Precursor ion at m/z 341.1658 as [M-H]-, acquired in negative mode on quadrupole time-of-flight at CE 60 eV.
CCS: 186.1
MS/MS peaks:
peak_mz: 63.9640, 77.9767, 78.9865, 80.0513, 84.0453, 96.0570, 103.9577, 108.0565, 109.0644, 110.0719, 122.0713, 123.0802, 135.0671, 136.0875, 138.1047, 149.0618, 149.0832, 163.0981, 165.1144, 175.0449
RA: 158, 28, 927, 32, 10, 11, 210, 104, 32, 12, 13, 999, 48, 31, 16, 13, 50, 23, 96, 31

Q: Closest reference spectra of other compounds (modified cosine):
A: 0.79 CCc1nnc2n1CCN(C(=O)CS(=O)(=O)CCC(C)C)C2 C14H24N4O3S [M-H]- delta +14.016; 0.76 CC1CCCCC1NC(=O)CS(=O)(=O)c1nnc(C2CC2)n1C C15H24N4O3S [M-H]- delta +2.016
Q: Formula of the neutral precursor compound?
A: C15H26N4O3S
Q: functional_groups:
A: amide, sulfone
Q: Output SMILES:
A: CC(C)CCS(=O)(=O)CC(=O)N1CCn2c(nnc2C(C)C)C1
